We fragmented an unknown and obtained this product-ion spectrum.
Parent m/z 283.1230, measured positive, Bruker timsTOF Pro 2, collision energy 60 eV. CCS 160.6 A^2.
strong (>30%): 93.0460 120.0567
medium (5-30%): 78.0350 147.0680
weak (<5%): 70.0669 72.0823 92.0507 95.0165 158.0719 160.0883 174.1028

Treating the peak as [M+H]+ leaves a neutral of 283.1230 - 1.0073 = 282.1157 Da.
Formula: C12H18N4O2S, +2.4 ppm, RDBE 6 (one of 25 candidates at 10 ppm).
Product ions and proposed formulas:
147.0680 C7H7N4+, loss of C5H12O2S
120.0567 C6H6N3+, loss of C6H13NO2S
72.0823 C4H10N+, loss of C8H9N3O2S
Substructure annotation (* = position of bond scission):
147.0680 *NC(*)c1nnc2ccccn12
120.0567 *c1nnc2ccccn12
72.0823 *NC(*)C(C)C
Structure: CCS(=O)(=O)NC(c1nnc2ccccn12)C(C)C (C12H18N4O2S).
